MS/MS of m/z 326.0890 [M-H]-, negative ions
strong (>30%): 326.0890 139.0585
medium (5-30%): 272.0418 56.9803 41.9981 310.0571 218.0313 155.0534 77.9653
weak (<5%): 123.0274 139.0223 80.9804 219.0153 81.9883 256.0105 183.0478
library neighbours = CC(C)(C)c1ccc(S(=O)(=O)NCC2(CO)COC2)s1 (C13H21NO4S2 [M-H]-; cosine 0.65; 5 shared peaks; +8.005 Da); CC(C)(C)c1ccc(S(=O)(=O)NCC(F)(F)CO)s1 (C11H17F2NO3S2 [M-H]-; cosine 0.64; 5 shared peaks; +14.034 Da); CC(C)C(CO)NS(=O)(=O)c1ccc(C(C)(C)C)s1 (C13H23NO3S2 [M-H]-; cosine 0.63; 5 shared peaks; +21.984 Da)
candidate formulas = C15H21NO3S2 (0.0 ppm), C13H15F2N5OS (-0.8 ppm), C13H21ClF2NO2P (-1.1 ppm), C17H20Cl2FN (+1.8 ppm), C12H14FN5O5 (-5.0 ppm); 29 CHNOPSFCl formulas within 5 ppm
formula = C15H21NO3S2
fragments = 272.0418 C11H14NO3S2-; 139.0585 C8H11S-; 41.9981 CNO-
diagnostic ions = 41.9981 = cyanate
smiles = CC(C)(C)c1ccc(S(=O)(=O)NC(=O)C2CC=CCC2)s1
instrument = Orbitrap ID-X, MSn scans merged into one pseudo-MS2
collision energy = merged NCE 20/40/60
